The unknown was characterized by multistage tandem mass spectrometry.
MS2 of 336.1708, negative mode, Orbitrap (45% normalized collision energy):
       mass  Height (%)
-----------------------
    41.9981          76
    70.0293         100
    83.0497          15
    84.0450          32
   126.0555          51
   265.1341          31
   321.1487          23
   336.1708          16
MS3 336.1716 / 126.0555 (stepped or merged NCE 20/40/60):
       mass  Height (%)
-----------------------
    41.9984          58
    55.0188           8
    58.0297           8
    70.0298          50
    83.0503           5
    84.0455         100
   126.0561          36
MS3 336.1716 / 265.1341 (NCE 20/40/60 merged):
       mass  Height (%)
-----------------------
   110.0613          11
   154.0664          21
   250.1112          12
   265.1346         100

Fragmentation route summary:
C20H22N3O2-, minus C14H14N2 gives C6H8NO2-
C20H22N3O2-, minus C3H5NO gives C17H17N2O-
ADDUCT: [M-H]-
FORMULA: C20H23N3O2
SMILES: CC(NC(=O)C1(C)CCC(=O)NC1)c1ccc(-c2cccnc2)cc1
